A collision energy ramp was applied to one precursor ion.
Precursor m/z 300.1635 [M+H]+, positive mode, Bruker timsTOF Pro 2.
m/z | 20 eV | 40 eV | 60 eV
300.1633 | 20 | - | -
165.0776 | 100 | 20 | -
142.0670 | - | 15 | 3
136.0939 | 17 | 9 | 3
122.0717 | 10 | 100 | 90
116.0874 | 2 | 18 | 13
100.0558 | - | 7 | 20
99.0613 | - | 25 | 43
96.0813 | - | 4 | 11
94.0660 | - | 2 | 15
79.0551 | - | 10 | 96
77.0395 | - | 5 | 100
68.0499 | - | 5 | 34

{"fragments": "165.0776 C7H9N4O+, 142.0670 C7H9FNO+, 136.0939 C6H12F2N+, 122.0717 C6H8N3+, 116.0874 C6H11FN+, 100.0558 C5H7FN+, 99.0613 C6H8F+, 96.0813 C6H10N+", "formula": "C13H19F2N5O", "smiles": "CC1CN(C(=O)NCc2nc(C3CC3)n[nH]2)CCC1(F)F"}
